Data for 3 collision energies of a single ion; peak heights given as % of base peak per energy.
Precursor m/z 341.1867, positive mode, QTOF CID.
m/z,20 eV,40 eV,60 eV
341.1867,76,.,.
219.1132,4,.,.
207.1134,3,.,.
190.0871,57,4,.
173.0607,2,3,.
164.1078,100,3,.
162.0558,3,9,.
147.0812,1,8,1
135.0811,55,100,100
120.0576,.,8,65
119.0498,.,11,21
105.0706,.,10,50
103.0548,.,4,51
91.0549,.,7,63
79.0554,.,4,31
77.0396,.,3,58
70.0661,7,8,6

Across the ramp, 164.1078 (C10H14NO+) is the base peak at the low end and 135.0811 (C9H11O+) at the high end.
{"adduct": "[M+H]+", "fragments": "190.0871 C11H12NO2+, 164.1078 C10H14NO+, 135.0811 C9H11O+, 120.0576 C8H8O+, 119.0498 C8H7O+, 105.0706 C8H9+, 103.0548 C8H7+, 91.0549 C7H7+", "formula": "C20H24N2O3", "smiles": "C(=O)(NCc1ccc(C)c(OC)c1)N1CCC(Oc2ccccc2)C1", "name": "(3S)-N-[(3-methoxy-4-methylphenyl)methyl]-3-phenoxypyrrolidine-1-carboxamide"}
